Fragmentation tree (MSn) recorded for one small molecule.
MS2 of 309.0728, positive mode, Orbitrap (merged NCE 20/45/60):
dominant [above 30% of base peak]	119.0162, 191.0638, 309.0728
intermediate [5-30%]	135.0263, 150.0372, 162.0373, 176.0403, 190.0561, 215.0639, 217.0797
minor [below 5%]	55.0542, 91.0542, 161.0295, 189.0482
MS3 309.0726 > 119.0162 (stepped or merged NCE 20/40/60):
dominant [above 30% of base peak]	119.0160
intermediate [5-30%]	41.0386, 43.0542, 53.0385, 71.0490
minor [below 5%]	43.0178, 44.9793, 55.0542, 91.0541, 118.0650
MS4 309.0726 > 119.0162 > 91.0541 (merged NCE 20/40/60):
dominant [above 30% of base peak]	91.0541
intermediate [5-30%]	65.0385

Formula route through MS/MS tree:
C14H17N2O2S2+ -(C10H10N2S)-> C4H7O2S+
ADDUCT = [M+H]+
FORMULA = C14H16N2O2S2
SMILES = CN(c1nc(-c2ccccc2)cs1)C1CCS(=O)(=O)C1
